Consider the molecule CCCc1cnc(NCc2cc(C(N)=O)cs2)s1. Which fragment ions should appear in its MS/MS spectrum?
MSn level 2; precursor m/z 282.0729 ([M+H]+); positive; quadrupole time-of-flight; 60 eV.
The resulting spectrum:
mz,intensity,formula
68.9797,10,C3HS+
85.0110,52,C4H5S+
94.9954,24,C5H3S+
97.0111,18,C5H5S+
112.0222,7,C5H6NS+
113.0060,100,C5H5OS+
122.9902,6,C6H3OS+
140.0169,15,C6H6NOS+
